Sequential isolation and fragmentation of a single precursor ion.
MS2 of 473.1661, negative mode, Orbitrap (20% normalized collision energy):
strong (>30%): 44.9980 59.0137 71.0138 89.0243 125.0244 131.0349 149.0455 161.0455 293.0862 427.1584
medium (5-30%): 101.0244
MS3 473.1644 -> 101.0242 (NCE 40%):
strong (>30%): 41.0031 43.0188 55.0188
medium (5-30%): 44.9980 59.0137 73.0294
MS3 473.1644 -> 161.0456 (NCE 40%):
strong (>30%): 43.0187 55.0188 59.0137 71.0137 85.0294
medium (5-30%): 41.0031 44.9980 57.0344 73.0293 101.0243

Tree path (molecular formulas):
C21H29O12- -(C17H24O9)-> C4H5O3-
C21H29O12- -(C15H20O7)-> C6H9O5-
adduct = [M+HCOO]-
formula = C20H28O10
name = Rosarin
smiles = OCC1OC(OCC2OC(OCC=Cc3ccccc3)C(O)C(O)C2O)C(O)C1O
